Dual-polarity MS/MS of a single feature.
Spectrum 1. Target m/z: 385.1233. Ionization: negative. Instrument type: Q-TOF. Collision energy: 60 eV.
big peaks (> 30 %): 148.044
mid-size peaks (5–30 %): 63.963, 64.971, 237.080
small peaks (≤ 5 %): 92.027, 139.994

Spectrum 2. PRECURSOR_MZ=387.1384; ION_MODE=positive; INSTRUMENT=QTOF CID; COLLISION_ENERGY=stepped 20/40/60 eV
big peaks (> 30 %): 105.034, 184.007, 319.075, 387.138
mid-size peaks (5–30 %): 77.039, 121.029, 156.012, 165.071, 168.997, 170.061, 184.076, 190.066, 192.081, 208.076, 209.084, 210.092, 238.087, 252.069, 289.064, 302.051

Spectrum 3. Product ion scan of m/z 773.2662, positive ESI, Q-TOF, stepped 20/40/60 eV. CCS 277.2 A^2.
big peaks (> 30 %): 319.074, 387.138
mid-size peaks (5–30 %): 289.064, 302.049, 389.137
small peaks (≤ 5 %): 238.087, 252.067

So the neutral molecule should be 386.1306 from 385.1233 as [M-H]-; 386.1311 from 387.1384 as [M+H]+; 386.1295 from 773.2662 as [2M+H]+.
Deduce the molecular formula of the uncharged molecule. C20H22N2O4S. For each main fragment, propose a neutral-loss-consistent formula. from the [2M+H]+ precursor, 387.138 C20H23N2O4S+; 302.049 C15H12NO4S+; 289.064 C14H13N2O3S+. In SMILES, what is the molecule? O=C(Nc1ccc2c(c1)COC2)c1cccc(S(=O)(=O)NC2CCCC2)c1.
